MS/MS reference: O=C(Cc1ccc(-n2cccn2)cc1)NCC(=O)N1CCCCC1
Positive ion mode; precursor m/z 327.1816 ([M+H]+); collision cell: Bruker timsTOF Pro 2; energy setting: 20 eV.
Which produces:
[(327.1825 m/z, 45) <C18H23N4O2+> / (242.0933 m/z, 151) <C13H12N3O2+> / (214.0986 m/z, 151) <C12H12N3O+> / (185.0720 m/z, 71) <C11H9N2O+> / (157.0772 m/z, 30) <C10H9N2+> / (143.1187 m/z, 190) <C7H15N2O+> / (86.0966 m/z, 1000) <C5H12N+>]
CCS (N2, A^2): 182.1
